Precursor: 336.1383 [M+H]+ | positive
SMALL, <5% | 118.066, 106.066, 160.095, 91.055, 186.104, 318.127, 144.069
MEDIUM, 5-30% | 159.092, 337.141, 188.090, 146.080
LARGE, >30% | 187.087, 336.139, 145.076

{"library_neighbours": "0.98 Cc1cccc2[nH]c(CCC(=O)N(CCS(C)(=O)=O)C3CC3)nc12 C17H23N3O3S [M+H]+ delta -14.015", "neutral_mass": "335.1304", "formula": "C16H21N3O3S", "fragments": "187.087 C11H11N2O+; 159.092 C10H11N2+; 145.076 C9H9N2+; 106.066 C7H8N+", "groups": "amide, sulfone, benzene ring, imidazole", "smiles": "Cc1cccc2[nH]c(CCC(=O)NCC3CCCS3(=O)=O)nc12", "instrument": "Bruker timsTOF Pro 2", "collision_energy": "stepped 20/40/60 eV", "ccs": "176.3"}
